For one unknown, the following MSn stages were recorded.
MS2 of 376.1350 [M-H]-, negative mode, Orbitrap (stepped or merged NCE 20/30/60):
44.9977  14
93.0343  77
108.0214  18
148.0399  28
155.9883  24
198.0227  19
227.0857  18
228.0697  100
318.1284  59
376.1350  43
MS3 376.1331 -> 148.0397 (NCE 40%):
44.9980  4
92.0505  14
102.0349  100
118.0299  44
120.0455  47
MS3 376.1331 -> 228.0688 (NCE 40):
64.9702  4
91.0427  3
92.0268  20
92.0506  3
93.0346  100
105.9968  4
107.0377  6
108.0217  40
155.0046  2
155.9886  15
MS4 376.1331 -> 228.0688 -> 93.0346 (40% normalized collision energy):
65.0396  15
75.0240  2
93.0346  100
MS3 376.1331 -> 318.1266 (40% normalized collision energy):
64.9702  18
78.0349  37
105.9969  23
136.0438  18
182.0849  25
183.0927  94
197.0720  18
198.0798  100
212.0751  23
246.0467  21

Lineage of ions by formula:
C18H22N3O4S- -(C10H16N2O2S)-> C8H6NO2-
C18H22N3O4S- -(C8H8N2O)-> C10H14NO3S- -(C4H9NO2S)-> C6H5O-
C18H22N3O4S- -(C2H2O2)-> C16H20N3O2S-
What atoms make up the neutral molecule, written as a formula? C18H23N3O4S. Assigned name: 2-[4-(butan-2-ylsulfamoyl)phenoxy]-N-(pyridin-4-ylmethyl)acetamide. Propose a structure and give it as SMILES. c1cnccc1CNC(=O)COc1ccc(S(=O)(=O)NC(C)CC)cc1.
